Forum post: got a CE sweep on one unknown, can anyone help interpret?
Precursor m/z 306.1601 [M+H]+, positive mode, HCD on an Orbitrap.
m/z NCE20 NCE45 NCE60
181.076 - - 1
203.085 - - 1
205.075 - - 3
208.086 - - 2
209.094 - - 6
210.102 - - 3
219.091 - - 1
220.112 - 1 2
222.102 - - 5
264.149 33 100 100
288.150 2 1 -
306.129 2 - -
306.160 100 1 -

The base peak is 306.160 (C19H20N3O+) when the collision energy is low and 264.149 (C17H18N3+) when it is high.
Formula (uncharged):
C19H19N3O
Tentative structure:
CC(=O)Nc1nc2c(c(-c3ccccc3)c1C#N)CCCCC2
